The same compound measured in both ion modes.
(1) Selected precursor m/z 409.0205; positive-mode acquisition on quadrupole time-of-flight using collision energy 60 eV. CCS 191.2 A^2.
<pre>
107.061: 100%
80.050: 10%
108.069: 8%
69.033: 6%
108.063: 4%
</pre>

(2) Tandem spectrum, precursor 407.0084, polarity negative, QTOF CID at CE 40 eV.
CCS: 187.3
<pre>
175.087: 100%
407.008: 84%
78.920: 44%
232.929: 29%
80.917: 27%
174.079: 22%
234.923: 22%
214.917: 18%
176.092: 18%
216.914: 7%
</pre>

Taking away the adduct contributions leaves 408.0132 from 409.0205 as [M+H]+; 408.0157 from 407.0084 as [M-H]-.
- Elemental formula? C17H17BrN2O3S
- MS2 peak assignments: from the [M+H]+ precursor, 108.069 C6H8N2+; 107.061 C6H7N2+; 69.033 C4H5O+
- Structure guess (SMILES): c1(C)ccc(Br)cc1S(=O)(=O)Nc1ccc(NC(=O)C2CC2)cc1
